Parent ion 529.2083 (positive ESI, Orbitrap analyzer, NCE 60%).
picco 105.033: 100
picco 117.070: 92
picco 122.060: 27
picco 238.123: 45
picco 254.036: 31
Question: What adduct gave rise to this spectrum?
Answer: [M+Na]+
Question: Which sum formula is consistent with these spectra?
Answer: C32H30N2O4
Question: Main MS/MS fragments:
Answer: 238.123 C16H16NO+; 122.060 C7H8NO+; 117.070 C9H9+; 105.033 C7H5O+
Question: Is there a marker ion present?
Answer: 105.033 = benzoyl
Question: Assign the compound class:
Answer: Organic acids and derivatives / Carboxylic acids and derivatives
Question: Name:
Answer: Asperphenamate
Question: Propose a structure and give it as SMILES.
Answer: O=C(NC(COC(=O)C(Cc1ccccc1)NC(=O)c1ccccc1)Cc1ccccc1)c1ccccc1
Question: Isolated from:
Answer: Penicillium spathulatum, Begonia nantoensis and 3 more
